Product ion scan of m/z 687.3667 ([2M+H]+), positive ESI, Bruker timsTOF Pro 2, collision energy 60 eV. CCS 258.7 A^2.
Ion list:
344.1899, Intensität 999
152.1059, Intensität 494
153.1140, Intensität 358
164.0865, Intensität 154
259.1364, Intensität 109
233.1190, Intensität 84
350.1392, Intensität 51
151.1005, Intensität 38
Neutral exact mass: 343.1808
Precursor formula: C36H45F2N10O2+
Which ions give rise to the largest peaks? 233.1190 C12H14FN4+, 164.0865 C10H11FN+, 153.1140 C7H13N4+
m/z 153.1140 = C7H13N4+
Suggest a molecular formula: C18H22FN5O
double_bond_equivalents: 10
Structural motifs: amide; tertiary amine; benzene ring; aryl fluoride
Translate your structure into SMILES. n1nc2n(c1CC)CCN(C(C(=O)NC1CC1)c1ccc(F)cc1)C2
